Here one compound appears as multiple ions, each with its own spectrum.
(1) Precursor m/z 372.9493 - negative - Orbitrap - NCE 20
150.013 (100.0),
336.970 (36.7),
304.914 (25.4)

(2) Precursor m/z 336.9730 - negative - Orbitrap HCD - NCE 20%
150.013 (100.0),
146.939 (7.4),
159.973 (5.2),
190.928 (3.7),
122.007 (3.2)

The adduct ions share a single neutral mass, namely 337.9799 from 372.9493 as [M+Cl]-; 337.9803 from 336.9730 as [M-H]-.
Question: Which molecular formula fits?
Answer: C13H8Cl2N4OS
Question: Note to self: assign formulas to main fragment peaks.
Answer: from the [M-H]- precursor, 159.973 C6H4Cl2N-; 150.013 C6H4N3S-
Question: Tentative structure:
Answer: O=C(Nc1ccc(Cl)c(Cl)c1)Nc1ccc2nnsc2c1
Question: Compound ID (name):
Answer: BTdCPU
